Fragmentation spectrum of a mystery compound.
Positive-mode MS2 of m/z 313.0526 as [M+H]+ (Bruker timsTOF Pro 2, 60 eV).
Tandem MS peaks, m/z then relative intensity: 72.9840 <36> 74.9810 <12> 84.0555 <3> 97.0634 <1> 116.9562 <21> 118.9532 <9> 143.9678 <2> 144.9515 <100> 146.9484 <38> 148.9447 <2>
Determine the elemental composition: C12H13ClN4O2S. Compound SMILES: Cn1cnnc1C1CN(C(=O)c2ccc(Cl)s2)CCO1.
